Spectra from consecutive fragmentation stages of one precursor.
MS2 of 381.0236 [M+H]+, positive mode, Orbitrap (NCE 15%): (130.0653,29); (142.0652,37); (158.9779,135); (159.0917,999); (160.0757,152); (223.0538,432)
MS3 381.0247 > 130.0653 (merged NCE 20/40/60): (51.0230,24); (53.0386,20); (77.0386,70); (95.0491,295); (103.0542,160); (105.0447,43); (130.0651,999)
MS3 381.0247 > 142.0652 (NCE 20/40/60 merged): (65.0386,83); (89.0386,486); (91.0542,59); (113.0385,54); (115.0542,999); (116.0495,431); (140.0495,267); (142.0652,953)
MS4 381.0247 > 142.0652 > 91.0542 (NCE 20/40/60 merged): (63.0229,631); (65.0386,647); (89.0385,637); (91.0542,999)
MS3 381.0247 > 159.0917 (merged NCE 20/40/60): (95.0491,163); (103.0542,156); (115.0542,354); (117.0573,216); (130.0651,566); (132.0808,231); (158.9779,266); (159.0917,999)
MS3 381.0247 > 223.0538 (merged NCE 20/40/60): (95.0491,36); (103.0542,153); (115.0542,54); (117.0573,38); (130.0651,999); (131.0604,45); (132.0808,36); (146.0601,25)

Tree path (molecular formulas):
C15H14ClN4O2S2+ -(C6H6ClN3O2S2)-> C9H8N+
C15H14ClN4O2S2+ -(C5H6ClN3O2S2)-> C10H8N+ -(C3HN)-> C7H7+
C15H14ClN4O2S2+ -(C5H3ClN2O2S2)-> C10H11N2+
C15H14ClN4O2S2+ -(C5H3ClN2S)-> C10H11N2O2S+
Suggest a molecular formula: C15H13ClN4O2S2
Any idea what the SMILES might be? NCCc1cn(S(=O)(=O)c2c(Cl)nc3sccn23)c2ccccc12
